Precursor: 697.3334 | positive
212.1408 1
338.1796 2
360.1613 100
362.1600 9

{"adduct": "[2M+Na]+", "formula": "C18H27NO3S", "fragments": "360.1613 C18H27NNaO3S+", "smiles": "Cc1ccc(C)c(C2CCN(C(=O)CS(=O)(=O)C(C)C)CC2)c1", "name": "1-[4-(2,5-dimethylphenyl)piperidin-1-yl]-2-(propane-2-sulfonyl)ethan-1-one", "instrument": "Bruker timsTOF Pro 2", "collision_energy": "40 eV", "ccs": "263.2"}
